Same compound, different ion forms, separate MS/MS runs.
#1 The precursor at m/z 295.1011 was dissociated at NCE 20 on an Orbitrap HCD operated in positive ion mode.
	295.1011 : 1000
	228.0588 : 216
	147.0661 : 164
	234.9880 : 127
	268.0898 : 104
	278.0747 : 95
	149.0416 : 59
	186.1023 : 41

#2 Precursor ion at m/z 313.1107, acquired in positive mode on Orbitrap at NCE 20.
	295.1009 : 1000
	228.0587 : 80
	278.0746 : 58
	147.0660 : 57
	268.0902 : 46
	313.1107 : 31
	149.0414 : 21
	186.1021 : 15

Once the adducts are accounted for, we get 312.1044 from 295.1011 as [M+H-H2O]+, 312.1034 from 313.1107 as [M+H]+.
What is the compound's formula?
C16H16N4OS
What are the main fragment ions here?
from the [M+H]+ precursor, 295.1009 C16H15N4S+, 278.0746 C16H12N3S+, 147.0660 C7H7N4+
Write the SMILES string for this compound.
OC(CNc1ncnc2ncccc12)(c1cccs1)C1CC1
